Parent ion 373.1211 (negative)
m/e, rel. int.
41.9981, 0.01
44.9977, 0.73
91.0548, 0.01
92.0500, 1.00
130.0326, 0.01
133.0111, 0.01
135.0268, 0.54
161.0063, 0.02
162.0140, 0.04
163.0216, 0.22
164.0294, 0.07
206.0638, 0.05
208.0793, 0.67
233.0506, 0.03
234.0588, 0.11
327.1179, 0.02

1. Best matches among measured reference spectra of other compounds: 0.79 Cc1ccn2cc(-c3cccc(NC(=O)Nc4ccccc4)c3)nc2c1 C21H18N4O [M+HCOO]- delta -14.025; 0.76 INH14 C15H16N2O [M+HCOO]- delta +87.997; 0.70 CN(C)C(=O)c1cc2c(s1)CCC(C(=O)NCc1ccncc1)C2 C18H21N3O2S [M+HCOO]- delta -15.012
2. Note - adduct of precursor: [M+HCOO]-
3. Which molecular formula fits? C18H20N2O2S
4. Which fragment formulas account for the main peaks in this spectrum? 208.0793 C11H14NOS-, 135.0268 C8H7S-, 92.0500 C6H6N-
5. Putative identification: N2,N2-DIMETHYL-N5-PHENYL-4,5,6,7-TETRAHYDRO-1-BENZOTHIOPHENE-2,5-DICARBOXAMIDE
6. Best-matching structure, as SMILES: s1c(C(=O)N(C)C)cc2c1CCC(C(=O)Nc1ccccc1)C2
7. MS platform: Orbitrap ID-X
8. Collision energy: NCE 60%
